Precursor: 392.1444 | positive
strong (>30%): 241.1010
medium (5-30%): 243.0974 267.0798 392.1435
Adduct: [M+H]+
Neutral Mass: 391.1366
Candidate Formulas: C19H22FN3O3S (+1.4 ppm), C14H20ClF2N7O2 (+9.2 ppm), C14H27ClFNO8 (-9.7 ppm); 123 CHNOPSFCl formulas within 10 ppm
Formula: C19H22FN3O3S
Precursor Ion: C19H23FN3O3S+
Smiles: c1ccc(S(=O)(=O)N2CCCN(C(=O)NCc3cccc(F)c3)CC2)cc1
Instrument: Bruker timsTOF Pro 2
Collision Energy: 20 eV
Ccs: 186.4
